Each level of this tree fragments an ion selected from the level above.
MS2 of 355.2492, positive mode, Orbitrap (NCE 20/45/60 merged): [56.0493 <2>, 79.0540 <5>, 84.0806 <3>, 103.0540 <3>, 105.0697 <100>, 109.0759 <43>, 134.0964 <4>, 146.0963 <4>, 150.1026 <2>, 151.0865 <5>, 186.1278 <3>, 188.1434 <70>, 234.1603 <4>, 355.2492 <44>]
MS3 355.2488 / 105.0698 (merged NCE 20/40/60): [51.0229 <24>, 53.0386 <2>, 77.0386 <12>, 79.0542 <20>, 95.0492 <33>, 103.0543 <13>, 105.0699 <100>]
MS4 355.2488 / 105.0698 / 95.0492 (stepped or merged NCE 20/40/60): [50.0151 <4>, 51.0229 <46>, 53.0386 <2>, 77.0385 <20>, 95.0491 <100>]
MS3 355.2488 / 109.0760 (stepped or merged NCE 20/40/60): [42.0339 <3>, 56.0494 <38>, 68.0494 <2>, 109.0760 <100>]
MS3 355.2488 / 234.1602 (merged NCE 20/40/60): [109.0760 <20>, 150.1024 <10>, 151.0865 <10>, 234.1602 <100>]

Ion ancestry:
C21H31N4O+, minus C13H22N4O gives C8H9+
C21H31N4O+, minus C15H22N2O gives C6H9N2+
C21H31N4O+, minus C8H11N gives C13H20N3O+
Adduct: [M+H]+
Formula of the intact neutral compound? C21H30N4O
Compound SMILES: Cc1c(CCC(=O)NC2CCN(CCc3ccccc3)CC2)cnn1C
